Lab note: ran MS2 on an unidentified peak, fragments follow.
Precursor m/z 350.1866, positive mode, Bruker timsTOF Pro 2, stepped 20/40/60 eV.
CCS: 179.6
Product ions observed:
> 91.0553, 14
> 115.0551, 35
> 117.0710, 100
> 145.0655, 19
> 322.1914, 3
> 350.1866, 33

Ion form [M+H]+; neutral M computed as 350.1866 - 1.0073 = 349.1793.
Elemental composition C21H23N3O2 (+0.8 ppm, RDBE 12), picked from 39 formulas within 10 ppm.
Identify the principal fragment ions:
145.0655 C10H9O+, loss of C11H15N3O
117.0710 C9H9+, loss of C12H15N3O2
115.0551 C9H7+, loss of C12H17N3O2
91.0553 C7H7+, loss of C14H17N3O2
Record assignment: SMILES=O=C(NC1CCN(C(=O)C2(c3ccccc3)CC2)CC1)c1cccnc1; formula=C21H23N3O2
